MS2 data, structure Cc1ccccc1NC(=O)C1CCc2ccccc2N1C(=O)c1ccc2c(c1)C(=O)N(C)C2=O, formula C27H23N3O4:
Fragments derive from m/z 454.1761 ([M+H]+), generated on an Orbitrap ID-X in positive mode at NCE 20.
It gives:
# ProductMz|norm. int. %|annotation
132.0806|2|C9H10N+
188.0341|60|C10H6NO3+
319.1075|100|C19H15N2O3+
347.1022|17|C20H15N2O4+
